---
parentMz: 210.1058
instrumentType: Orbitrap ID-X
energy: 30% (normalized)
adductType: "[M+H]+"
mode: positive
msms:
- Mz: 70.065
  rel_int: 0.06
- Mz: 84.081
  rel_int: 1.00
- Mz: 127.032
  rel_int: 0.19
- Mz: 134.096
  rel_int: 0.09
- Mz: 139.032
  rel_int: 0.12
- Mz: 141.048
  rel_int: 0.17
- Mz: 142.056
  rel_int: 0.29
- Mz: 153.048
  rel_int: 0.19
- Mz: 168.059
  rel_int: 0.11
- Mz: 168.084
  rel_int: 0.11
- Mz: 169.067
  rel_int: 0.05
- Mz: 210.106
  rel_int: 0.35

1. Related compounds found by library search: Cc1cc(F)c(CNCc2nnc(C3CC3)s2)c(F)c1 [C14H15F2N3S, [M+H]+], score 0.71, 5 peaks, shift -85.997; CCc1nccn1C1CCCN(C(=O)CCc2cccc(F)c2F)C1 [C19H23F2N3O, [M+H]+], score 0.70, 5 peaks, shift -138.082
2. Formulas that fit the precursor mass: C10H15N3S (-0.7 ppm), C9H17ClFNO (+1.2 ppm), C8H17FNO2P (+2.1 ppm); 4 CHNOPSFCl formulas within 5 ppm
3. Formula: C10H15N3S
4. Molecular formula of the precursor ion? C10H16N3S+
5. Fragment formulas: 168.059 C7H10N3S+, 153.048 C7H9N2S+, 142.056 C6H10N2S+, 141.048 C6H9N2S+, 139.032 C6H7N2S+, 127.032 C5H7N2S+, 84.081 C5H10N+, 70.065 C4H8N+
6. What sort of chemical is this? Organoheterocyclic compounds > Azepines
7. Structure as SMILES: C=CCN1CCc2nc(N)sc2CC1
8. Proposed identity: Talipexole
